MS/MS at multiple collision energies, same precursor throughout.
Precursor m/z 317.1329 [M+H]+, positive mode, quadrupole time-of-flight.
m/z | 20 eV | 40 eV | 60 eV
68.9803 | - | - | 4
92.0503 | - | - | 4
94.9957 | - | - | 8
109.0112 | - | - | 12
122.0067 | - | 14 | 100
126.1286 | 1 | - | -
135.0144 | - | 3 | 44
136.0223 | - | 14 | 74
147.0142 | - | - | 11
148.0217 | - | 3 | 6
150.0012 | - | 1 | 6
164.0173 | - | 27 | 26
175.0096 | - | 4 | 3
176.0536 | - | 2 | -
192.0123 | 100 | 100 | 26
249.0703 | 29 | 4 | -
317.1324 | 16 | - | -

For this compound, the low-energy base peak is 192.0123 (C9H6NO2S+) and the high-energy base peak is 122.0067 (C6H4NS+).
{"formula": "C17H20N2O2S", "smiles": "CC(C1CC1)N(C(=O)c1ccc2c(c1)SCC(=O)N2)C1CC1"}
